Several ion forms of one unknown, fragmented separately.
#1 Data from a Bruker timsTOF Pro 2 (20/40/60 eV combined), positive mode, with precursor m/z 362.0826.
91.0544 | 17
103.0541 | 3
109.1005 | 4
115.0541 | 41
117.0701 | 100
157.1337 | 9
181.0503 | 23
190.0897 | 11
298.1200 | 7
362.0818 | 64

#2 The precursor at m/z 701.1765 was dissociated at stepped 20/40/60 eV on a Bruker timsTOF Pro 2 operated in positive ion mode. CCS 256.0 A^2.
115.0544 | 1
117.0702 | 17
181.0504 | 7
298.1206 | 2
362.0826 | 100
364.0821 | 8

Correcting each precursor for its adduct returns 339.0934 from 362.0826 as [M+Na]+; 339.0936 from 701.1765 as [2M+Na]+.
FORMULA: C19H17NO3S
FRAGMENTS: from the [M+Na]+ precursor, 181.0503 C10H8NNaO+; 117.0701 C9H9+; 115.0541 C9H7+; 91.0544 C7H7+
SMILES: O=S(=O)(CC=Cc1ccccc1)Cc1coc(-c2ccccc2)n1
NAME: 2-phenyl-4-[(3-phenylprop-2-ene-1-sulfonyl)methyl]-1,3-oxazole
